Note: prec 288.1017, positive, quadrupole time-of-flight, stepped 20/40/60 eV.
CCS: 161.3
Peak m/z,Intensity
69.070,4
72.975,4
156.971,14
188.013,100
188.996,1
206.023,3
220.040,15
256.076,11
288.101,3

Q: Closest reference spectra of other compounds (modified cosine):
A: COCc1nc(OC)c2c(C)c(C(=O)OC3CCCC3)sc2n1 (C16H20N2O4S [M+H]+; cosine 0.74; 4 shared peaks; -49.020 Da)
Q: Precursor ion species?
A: [M+H]+
Q: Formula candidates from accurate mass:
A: C11H17N3O4S (+1.6 ppm), C8H18FN3O5S (-2.4 ppm), C8H16ClF2N5O2 (-5.7 ppm), C10H20Cl2FN3O (-8.1 ppm), C11H18ClN5S (-9.5 ppm); 39 CHNOPSFCl formulas within 10 ppm
Q: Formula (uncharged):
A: C11H17N3O4S
Q: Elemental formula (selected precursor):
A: C11H18N3O4S+
Q: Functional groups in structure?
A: ester; methoxy; sulfonamide; pyrazole
Q: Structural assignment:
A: O=C(OC)c1cc(S(=O)(=O)N(C)C(C)C2CC2)[nH]n1
